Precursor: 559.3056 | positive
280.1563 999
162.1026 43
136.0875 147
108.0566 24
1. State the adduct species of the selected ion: [2M+H]+
2. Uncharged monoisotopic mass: 279.1484
3. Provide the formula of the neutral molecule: C16H17N5
4. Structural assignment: N#Cc1ccc(N2CCCN(c3cccnn3)CC2)cc1
5. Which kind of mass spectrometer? Bruker timsTOF Pro 2
6. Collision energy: 20/40/60 eV combined
7. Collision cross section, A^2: 219.9
